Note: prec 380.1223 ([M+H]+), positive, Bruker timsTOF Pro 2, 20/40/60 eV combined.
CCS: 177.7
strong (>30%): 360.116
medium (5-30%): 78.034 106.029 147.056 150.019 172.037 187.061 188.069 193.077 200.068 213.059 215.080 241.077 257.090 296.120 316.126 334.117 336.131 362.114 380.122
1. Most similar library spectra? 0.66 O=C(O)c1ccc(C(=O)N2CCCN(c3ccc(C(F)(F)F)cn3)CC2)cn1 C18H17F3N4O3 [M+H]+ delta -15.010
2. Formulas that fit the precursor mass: C18H16F3N3O3 (+1.7 ppm), C16H13N9O3 (+2.3 ppm), C10H24Cl2FN7OS (+6.9 ppm); 127 CHNOPSFCl formulas within 10 ppm
3. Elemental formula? C18H16F3N3O3
4. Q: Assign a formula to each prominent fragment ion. 360.116 C18H16F2N3O3+; 334.117 C17H15F3N3O+; 296.120 C17H15FN3O+; 257.090 C12H12F3N2O+; 200.068 C10H9F3N+
5. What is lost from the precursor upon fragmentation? FH (hydrogen fluoride) to 360.116, CH2O2 (formic acid (or H2O + CO)) to 334.117
6. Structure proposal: O=C(O)c1ccc(C(=O)N2CCN(c3ccc(C(F)(F)F)cc3)CC2)cn1
7. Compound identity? 5-{4-[4-(trifluoromethyl)phenyl]piperazine-1-carbonyl}pyridine-2-carboxylic acid
